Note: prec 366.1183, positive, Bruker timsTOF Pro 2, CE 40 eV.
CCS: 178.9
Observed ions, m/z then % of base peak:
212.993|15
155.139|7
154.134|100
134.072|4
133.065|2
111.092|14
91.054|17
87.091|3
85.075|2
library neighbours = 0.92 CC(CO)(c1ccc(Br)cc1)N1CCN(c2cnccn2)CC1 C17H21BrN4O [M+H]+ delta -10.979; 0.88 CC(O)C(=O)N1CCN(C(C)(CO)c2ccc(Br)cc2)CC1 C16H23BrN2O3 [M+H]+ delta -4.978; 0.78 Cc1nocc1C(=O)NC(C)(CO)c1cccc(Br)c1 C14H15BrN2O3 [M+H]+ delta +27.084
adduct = [M+H]+
formula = C17H24BrN3O
fragments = 212.993 C9H10BrO+, 154.134 C8H16N3+, 111.092 C6H11N2+
groups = alcohol, tertiary amine, nitrile, benzene ring, piperazine, aryl bromide
smiles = CC(CO)(c1ccc(Br)cc1)N1CCN(CCCC#N)CC1
